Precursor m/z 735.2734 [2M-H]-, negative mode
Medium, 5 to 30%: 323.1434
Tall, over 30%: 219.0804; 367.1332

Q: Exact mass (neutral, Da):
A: 368.1406
Q: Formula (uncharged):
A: C17H24N2O5S
Q: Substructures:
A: carboxylic acid; tertiary amine; sulfonamide; benzene ring; piperidine; morpholine
Q: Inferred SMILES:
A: Cc1cc(S(=O)(=O)N2CCC3OCCN(C)C3C2)cc(C(=O)O)c1C
Q: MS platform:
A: Bruker timsTOF Pro 2
Q: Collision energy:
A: 20/40/60 eV combined
Q: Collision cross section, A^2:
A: 255.5
